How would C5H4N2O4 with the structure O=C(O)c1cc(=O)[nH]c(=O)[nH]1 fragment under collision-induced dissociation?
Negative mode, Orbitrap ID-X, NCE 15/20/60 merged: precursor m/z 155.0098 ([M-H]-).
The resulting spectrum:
41.9981;25,
111.0196;100,
155.0096;4
